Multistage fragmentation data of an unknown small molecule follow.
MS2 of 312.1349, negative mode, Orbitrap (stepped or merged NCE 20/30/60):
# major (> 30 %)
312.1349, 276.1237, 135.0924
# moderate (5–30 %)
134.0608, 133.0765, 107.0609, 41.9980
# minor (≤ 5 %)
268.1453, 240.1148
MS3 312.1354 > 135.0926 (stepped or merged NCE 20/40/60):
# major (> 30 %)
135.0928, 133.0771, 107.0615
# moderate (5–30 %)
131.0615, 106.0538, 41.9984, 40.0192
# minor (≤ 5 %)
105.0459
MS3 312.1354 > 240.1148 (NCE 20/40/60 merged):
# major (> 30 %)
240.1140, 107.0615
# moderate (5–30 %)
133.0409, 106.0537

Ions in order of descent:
C17H18N3O3- -(C9H7NO3)-> C8H11N2-
C17H18N3O3- -(C3H4O2)-> C14H14N3O-
Precursor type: [M-H]-
Identify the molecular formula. C17H19N3O3
Proposed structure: O=C(Cc1cn2c(n1)CCCC2)NCc1ccc(C(=O)O)cc1
Assigned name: 4-[(2-{5H,6H,7H,8H-imidazo[1,2-a]pyridin-2-yl}acetamido)methyl]benzoic acid
